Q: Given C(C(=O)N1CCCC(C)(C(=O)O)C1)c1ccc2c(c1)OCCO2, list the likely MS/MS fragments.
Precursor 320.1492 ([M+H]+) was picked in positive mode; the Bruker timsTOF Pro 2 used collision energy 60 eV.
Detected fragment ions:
70.0656 (4, C4H8N+), 77.0388 (19, C6H5+), 91.0546 (7, C7H7+), 93.0705 (5, C7H9+), 98.0970 (49, C6H12N+), 103.0549 (5, C8H7+), 105.0343 (13, C7H5O+), 121.0657 (17, C8H9O+), 123.0447 (41, C7H7O2+), 131.0501 (6, C9H7O+), 149.0604 (100, C9H9O2+)
CCS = 174.2
